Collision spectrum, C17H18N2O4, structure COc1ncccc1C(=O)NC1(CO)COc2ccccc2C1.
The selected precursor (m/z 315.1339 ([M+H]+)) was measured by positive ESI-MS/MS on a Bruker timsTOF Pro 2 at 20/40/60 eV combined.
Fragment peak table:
Ion m/z: 78.0343; 80.0500; 105.0704; 106.0292; 107.0495; 108.0455; 115.0545; 133.0652; 136.0397; 145.0651; 297.1240; 315.1349
intensity: 20; 9; 4; 5; 6; 6; 4; 6; 100; 6; 13; 20
